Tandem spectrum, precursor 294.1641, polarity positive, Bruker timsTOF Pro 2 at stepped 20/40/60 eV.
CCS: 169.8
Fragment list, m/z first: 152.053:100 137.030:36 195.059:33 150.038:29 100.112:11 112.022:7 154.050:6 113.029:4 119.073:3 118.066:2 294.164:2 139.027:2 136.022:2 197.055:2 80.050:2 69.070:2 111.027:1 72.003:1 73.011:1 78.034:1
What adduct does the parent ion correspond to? [M+H]+. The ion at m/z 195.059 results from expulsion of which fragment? C6H13N. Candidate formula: C15H23N3OS. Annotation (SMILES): n1c(C)csc1C(NC(=O)N(C)CC1CCC1)C1CC1. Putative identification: 3-(cyclobutylmethyl)-1-[cyclopropyl(4-methyl-1,3-thiazol-2-yl)methyl]-3-methylurea.
